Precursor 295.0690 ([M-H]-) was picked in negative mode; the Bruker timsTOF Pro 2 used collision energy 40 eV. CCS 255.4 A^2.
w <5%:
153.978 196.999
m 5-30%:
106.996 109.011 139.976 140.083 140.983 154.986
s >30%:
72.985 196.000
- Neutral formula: C12H16N4OS2
- Determine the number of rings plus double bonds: 7
- Resolved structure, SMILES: s1nc(-c2sccc2C)nc1NC(=O)NC(C)CC
- Known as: 3-(butan-2-yl)-1-[3-(3-methylthiophen-2-yl)-1,2,4-thiadiazol-5-yl]urea
